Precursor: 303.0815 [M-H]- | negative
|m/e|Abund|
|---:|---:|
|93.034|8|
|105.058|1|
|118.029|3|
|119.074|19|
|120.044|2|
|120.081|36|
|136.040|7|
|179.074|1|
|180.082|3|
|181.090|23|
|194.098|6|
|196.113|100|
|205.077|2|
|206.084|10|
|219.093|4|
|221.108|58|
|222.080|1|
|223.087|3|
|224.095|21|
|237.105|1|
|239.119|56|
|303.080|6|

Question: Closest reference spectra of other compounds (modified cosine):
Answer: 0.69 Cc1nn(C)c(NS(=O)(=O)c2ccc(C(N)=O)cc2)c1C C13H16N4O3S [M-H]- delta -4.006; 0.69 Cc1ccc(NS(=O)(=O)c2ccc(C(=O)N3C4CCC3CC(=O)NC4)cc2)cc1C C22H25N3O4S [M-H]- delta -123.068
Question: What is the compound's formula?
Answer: C15H16N2O3S
Question: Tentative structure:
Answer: C(C)c1cccc(NS(=O)(=O)c2ccc(C(N)=O)cc2)c1
Question: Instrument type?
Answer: Bruker timsTOF Pro 2
Question: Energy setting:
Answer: 40 eV
Question: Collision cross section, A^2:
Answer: 172.9
